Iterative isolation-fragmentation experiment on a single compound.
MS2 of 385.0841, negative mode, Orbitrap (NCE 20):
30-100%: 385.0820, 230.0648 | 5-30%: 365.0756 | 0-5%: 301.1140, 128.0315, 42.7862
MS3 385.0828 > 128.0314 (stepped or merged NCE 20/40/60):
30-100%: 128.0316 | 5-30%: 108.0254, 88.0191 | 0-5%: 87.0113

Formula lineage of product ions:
C17H16F3N2O3S- -(C11H12FNO3S)-> C6H4F2N-
In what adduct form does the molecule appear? [M-H]-. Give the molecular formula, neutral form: C17H17F3N2O3S. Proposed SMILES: CCC(C)NS(=O)(=O)c1ccc(F)c(C(=O)Nc2ccc(F)c(F)c2)c1.
